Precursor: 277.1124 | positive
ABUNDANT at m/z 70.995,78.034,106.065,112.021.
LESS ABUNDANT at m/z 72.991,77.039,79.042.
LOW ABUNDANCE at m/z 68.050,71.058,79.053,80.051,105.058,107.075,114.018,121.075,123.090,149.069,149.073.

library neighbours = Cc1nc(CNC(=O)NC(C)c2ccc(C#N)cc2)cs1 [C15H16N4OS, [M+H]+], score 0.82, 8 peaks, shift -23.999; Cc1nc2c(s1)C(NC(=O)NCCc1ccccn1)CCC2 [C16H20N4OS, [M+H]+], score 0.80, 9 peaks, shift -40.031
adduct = [M+H]+
formula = C13H16N4OS
precursor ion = C13H17N4OS+
fragments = 112.021 C5H6NS+; 106.065 C7H8N+; 79.042 C5H5N+; 78.034 C5H4N+; 77.039 C6H5+
smiles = Cc1nc(CNC(=O)NC(C)c2cccnc2)cs1
instrument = Bruker timsTOF Pro 2
collision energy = 60 eV
ccs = 161.9
